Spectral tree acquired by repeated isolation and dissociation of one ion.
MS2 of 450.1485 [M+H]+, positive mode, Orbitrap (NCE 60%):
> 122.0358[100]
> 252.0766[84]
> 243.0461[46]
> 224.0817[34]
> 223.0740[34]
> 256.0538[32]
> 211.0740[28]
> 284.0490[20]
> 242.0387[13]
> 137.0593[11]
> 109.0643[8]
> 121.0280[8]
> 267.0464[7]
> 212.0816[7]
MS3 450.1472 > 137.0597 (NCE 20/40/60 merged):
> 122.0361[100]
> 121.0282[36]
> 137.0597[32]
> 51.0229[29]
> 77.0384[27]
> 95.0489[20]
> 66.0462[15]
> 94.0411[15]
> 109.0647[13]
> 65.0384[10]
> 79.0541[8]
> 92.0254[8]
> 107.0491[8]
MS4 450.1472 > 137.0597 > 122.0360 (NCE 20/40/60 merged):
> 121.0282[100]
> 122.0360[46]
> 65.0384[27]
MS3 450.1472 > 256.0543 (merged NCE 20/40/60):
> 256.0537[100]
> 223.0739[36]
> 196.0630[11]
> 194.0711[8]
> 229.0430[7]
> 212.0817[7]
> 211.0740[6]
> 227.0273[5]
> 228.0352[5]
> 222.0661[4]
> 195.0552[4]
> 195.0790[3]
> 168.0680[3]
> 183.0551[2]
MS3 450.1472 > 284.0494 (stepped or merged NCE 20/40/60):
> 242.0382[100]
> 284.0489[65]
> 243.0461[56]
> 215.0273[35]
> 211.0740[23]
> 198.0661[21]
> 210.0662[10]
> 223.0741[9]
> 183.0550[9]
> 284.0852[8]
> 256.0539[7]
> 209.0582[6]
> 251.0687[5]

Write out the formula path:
C24H24N3O4S+ -(C16H15N3O2S)-> C8H9O2+ -(CH3)-> C7H6O2+
C24H24N3O4S+ -(C11H14O3)-> C13H10N3OS+
Question: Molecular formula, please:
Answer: C24H23N3O4S
Question: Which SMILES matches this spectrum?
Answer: COc1ccccc1OCC(=O)Nc1ccc2c(c1)Sc1ncccc1C(=O)N2C(C)C
Question: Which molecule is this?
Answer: N-(6-isopropyl-5-oxo-5,6-dihydropyrido[2,3-b][1,5]benzothiazepin-9-yl)-2-(2-methoxyphenoxy)acetamide
